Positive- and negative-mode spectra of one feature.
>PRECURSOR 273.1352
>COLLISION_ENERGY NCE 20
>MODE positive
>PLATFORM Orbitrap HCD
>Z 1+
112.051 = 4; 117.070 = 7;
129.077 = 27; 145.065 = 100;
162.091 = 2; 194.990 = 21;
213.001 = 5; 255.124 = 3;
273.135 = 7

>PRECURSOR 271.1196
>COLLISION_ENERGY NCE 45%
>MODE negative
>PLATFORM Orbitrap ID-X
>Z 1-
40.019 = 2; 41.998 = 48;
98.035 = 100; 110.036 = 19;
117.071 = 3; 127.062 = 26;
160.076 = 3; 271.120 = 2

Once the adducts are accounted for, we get 272.1279 from 273.1352 as [M+H]+, 272.1269 from 271.1196 as [M-H]-.
{"formula": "C14H16N4O2", "fragments": "from the [M-H]- precursor, 127.062 C4H7N4O-, 110.036 C4H4N3O-, 98.035 C3H4N3O-, 41.998 CNO-", "smiles": "O=C(NCCc1n[nH]c(=O)[nH]1)C1CC1c1ccccc1"}
